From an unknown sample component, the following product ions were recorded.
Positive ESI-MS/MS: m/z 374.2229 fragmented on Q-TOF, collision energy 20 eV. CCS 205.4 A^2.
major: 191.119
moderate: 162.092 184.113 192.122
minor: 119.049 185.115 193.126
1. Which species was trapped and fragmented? [M+H]+
2. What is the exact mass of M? 373.2154
3. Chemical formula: C24H27N3O
4. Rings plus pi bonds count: 13
5. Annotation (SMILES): Cc1[nH]c2ccccc2c1C1=CCN(Cc2cccc(C(=O)N(C)C)c2)CC1
